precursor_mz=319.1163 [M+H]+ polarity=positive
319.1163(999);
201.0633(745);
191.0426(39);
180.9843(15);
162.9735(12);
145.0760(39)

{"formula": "C16H13F3N4", "smiles": "FC(F)(F)c1cccc(N2CC(n3cnc4ccccc43)C2)n1", "instrument": "Orbitrap ID-X", "collision_energy": "NCE 20"}
